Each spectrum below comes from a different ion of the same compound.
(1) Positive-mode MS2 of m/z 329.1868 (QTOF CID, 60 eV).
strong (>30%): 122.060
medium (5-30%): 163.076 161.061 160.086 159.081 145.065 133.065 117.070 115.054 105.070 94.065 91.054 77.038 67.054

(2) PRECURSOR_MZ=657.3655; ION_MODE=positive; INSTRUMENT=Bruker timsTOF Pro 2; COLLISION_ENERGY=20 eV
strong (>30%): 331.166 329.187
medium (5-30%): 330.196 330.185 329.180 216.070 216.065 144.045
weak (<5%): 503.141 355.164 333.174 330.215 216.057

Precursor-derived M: 328.1795 from 329.1868 as [M+H]+, 328.1791 from 657.3655 as [2M+H]+.
Formula: C19H24N2O3
Fragments: from the [2M+H]+ precursor, 329.187 C19H25N2O3+, 216.065 C12H10NO3+, 144.045 C9H6NO+
Smiles: COc1cc2c(cc1OC)CCN(C(=O)c1ccc(C)n1C)CC2
